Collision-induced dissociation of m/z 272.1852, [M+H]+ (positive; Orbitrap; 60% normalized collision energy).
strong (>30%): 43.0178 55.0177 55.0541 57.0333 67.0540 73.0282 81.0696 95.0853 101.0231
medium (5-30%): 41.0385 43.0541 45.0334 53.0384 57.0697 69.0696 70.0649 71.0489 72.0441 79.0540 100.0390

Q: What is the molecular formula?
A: C14H25NO4
Q: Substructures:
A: carboxylic acid, amide, ketone
Q: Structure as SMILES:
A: CCCCCCCC(=O)C(C)NC(=O)CCC(=O)O
